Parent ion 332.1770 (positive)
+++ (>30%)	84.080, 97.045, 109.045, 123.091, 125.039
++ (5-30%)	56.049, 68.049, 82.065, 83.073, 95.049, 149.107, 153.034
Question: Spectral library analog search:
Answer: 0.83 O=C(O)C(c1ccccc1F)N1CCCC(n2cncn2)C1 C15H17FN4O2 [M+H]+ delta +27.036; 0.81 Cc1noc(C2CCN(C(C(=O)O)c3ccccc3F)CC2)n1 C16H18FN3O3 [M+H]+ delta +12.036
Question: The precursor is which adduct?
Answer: [M+H]+
Question: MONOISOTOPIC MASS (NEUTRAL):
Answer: 331.1696
Question: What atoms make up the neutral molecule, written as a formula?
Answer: C18H22FN3O2
Question: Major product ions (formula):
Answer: 125.039 C7H6FO+; 123.091 C7H11N2+; 109.045 C7H6F+; 97.045 C6H6F+; 84.080 C5H10N+; 82.065 C5H8N+; 68.049 C4H6N+; 56.049 C3H6N+
Question: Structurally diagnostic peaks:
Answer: 109.045 = fluorobenzyl; 84.080 = tetrahydropyridinium (piperidine type)
Question: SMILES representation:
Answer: OC(=O)C(c1ccccc1F)N1CCC(c2cnn(CC)c2)CC1
Question: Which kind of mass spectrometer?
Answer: Orbitrap ID-X
Question: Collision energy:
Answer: 60% (normalized)
